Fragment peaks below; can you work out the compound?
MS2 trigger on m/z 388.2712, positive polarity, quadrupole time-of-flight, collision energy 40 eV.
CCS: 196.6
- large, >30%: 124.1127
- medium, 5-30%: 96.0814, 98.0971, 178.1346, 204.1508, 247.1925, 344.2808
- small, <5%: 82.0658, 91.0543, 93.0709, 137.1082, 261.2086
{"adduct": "[M+H]+", "formula": "C21H33N5O2", "smiles": "CN1C2CCC1CC(N1CCN(c3cc(C(C)(C)C)nc(C(=O)O)n3)CC1)C2"}
